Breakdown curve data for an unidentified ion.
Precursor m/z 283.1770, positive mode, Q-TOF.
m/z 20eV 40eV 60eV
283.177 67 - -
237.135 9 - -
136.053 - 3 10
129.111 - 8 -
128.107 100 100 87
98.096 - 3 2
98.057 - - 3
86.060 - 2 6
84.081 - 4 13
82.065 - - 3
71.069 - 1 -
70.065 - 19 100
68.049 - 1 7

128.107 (C7H14NO+) is most intense at low collision energy but is overtaken by 70.065 (C4H8N+) at high collision energy.
Adduct	[M+H]+
Fragments	128.107 C7H14NO+, 84.081 C5H10N+, 70.065 C4H8N+
Formula	C13H22N4O3
Smiles	CCOC(=O)c1cnn(CCN2CCOCC2C)c1N
Name	ethyl 5-amino-1-[2-(3-methylmorpholin-4-yl)ethyl]-1H-pyrazole-4-carboxylate
